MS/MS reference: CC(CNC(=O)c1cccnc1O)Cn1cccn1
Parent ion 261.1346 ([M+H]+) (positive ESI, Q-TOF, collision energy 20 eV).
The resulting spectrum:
(193.0977, 1.00) [C10H13N2O2+] | (261.1347, 0.24) [C13H17N4O2+] | (151.0505, 0.17) [C7H7N2O2+] | (122.0240, 0.10) [C6H4NO2+] | (123.0920, 0.09) [C7H11N2+]
